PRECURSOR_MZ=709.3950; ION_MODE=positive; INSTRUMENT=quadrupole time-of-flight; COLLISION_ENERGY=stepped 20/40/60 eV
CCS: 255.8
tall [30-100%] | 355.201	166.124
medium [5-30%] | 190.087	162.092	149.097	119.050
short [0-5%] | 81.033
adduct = [2M+H]+
neutral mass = 354.1943
formula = C21H26N2O3
fragments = 355.201 C21H27N2O3+, 190.087 C11H12NO2+, 166.124 C10H16NO+, 162.092 C10H12NO+, 149.097 C10H13O+, 119.050 C8H7O+
smiles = c1(C(=O)NC(C)C(=O)N2CCC(C)CC2c2ccco2)cccc(C)c1
